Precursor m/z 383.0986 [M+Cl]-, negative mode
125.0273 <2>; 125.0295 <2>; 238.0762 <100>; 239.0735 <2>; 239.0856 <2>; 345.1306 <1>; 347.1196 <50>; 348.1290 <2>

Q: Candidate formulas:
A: C18H18F2N2O3 (+1.9 ppm), C11H21FN8S2 (-6.5 ppm), C16H26FO3PS (-9.3 ppm); 85 CHNOPSFCl formulas within 10 ppm
Q: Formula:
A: C18H18F2N2O3
Q: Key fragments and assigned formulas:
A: 347.1196 C18H17F2N2O3-, 238.0762 C11H11FN2O3-
Q: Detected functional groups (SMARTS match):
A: amide, benzene ring, aryl fluoride
Q: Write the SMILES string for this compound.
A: CCC(=O)NCC(=O)Nc1ccc(OCc2cccc(F)c2)c(F)c1
Q: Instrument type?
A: Bruker timsTOF Pro 2
Q: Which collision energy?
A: 20 eV
Q: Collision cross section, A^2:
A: 196.5
